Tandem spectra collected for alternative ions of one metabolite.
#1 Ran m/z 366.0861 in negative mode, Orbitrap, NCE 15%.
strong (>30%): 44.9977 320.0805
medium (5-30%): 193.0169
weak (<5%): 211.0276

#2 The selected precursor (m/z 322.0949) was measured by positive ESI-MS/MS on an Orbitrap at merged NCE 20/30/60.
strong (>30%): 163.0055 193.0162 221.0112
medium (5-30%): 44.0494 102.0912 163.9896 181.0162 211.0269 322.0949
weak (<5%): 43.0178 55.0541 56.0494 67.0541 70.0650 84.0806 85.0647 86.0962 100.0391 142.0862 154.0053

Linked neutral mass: 321.0879 from 366.0861 as [M+HCOO]-; 321.0876 from 322.0949 as [M+H]+
{"formula": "C15H16ClN3O3", "fragments": "from the [M+H]+ precursor, 221.0112 C10H6ClN2O2+, 193.0162 C9H6ClN2O+, 163.9896 C8H3ClNO+, 163.0055 C8H4ClN2+, 44.0494 C2H6N+", "smiles": "O=C(Cn1cnc2cc(Cl)ccc2c1=O)NCC1CCCO1"}
